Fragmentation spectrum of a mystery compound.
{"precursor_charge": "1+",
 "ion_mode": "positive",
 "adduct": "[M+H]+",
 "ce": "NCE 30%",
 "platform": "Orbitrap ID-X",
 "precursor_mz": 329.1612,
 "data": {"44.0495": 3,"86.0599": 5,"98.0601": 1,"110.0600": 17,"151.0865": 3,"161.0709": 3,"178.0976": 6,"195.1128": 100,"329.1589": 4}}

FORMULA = C17H20N4O3
SMILES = Cc1noc(C)c1CCC(=O)NCCn1cc(-c2ccco2)cn1
